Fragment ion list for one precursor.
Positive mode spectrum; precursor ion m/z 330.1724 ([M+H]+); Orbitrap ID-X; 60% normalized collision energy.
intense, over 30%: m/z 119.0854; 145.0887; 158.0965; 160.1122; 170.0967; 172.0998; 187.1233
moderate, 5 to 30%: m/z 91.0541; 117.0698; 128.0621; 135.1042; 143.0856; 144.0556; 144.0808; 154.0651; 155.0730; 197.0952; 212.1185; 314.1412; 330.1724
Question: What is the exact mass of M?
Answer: 329.1640
Question: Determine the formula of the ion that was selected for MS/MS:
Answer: C20H20N5+
Question: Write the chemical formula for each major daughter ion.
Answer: 135.1042 C9H13N+, 119.0854 C9H11+, 117.0698 C9H9+
Question: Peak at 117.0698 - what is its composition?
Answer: C9H9+
Question: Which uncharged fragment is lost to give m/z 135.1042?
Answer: C11H7N4
Question: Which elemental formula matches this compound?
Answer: C20H19N5
Question: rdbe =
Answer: 14
Question: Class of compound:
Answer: Benzene and substituted derivatives / Benzonitriles
Question: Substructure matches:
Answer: aniline nitrogen; nitrile; benzene ring; pyrimidine
Question: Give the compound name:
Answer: Dapivirine
Question: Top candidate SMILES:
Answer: Cc1cc(C)c(Nc2ccnc(Nc3ccc(C#N)cc3)n2)c(C)c1
